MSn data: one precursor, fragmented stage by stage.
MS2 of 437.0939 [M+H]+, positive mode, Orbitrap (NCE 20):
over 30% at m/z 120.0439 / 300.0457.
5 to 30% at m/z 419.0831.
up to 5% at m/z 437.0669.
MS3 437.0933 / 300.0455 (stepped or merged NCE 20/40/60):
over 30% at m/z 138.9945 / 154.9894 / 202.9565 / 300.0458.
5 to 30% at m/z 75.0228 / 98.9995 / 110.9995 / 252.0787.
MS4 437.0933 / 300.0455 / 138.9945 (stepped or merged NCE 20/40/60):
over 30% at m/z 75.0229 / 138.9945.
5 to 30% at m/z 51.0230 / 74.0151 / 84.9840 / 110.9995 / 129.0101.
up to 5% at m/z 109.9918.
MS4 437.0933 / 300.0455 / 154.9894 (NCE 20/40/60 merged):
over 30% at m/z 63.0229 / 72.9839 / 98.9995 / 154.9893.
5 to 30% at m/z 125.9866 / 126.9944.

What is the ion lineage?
C20H22ClN2O5S+, minus C7H7NO2 gives C13H15ClNO3S+, minus C6H11NO2S gives C7H4ClO+
- Molecular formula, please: C20H21ClN2O5S
- Identify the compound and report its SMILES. O=C(Nc1ccccc1C(=O)O)c1cc(S(=O)(=O)N2CCCCCC2)ccc1Cl
